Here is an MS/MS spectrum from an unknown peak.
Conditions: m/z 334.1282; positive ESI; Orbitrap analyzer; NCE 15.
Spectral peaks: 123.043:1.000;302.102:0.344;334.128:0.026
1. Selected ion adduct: [M+H]+
2. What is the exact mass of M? 333.1212
3. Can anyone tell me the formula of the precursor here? C17H20NO6+
4. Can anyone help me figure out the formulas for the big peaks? 302.102 C16H16NO5+; 123.043 C7H7O2+
5. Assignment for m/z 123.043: C7H7O2+
6. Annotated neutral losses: CH4O (methanol) to 302.102
7. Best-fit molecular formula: C17H19NO6
8. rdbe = 9
9. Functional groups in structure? ester, amide, methoxy, benzene ring, furan
10. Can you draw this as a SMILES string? c1(OC)cc(NC(=O)c2cc(C)oc2C)c(C(=O)OC)cc1OC
